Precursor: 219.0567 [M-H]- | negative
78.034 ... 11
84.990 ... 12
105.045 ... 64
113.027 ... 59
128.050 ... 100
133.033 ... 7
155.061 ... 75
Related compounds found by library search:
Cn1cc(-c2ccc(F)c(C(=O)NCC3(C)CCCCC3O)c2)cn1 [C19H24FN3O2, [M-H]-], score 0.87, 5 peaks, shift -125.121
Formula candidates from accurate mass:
C6H10ClFN6 (+0.1 ppm), C14H8N2O (+1.4 ppm), C11H9FN2O2 (-3.8 ppm), C6H12N4O3S (+4.4 ppm); 5 CHNOPSFCl formulas within 5 ppm
Proposed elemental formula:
C11H9FN2O2
functional_groups:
carboxylic acid; benzene ring; pyrazole; aryl fluoride
Connectivity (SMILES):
Cn1cc(-c2ccc(F)c(C(=O)O)c2)cn1
Which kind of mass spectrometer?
Orbitrap ID-X
Collision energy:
60% (normalized)
